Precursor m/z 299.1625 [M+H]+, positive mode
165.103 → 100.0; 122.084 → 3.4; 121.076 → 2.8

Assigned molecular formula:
C15H18N6O
Major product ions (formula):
165.103 C9H13N2O+, 122.084 C7H10N2+
SMILES:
Cn1nc(C(C)(C)C)cc1C(=O)Nc1ccnc2ccnn12
Annotated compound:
3-tert-butyl-1-methyl-N-{pyrazolo[1,5-a]pyrimidin-7-yl}-1H-pyrazole-5-carboxamide
Instrument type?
Bruker timsTOF Pro 2
Collision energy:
40 eV
CCS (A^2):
179.6
